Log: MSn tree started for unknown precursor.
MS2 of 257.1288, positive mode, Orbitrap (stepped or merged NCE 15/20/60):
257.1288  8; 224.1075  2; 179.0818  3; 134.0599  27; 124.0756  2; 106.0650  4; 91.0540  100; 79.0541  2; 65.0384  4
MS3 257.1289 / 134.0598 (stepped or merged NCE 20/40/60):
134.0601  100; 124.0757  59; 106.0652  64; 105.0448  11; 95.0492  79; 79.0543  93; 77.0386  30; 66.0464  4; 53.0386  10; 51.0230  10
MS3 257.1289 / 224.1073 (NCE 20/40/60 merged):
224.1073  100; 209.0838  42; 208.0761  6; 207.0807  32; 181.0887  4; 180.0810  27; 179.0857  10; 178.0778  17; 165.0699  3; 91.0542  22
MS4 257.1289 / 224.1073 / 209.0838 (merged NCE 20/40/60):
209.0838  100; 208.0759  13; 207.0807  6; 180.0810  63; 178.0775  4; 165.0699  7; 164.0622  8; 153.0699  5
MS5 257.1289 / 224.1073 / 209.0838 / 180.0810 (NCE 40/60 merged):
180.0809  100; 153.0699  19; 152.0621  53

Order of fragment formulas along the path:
C15H17N2O2+, minus C7H9NO gives C8H8NO+
C15H17N2O2+, minus H3NO gives C15H14NO+, minus CH3 gives C14H11NO+, minus CHO gives C13H10N+
- By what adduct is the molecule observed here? [M+H]+
- So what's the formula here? C15H16N2O2
- Name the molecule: TH34
- Predicted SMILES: Cc1ccc(C(=O)NO)cc1NCc1ccccc1
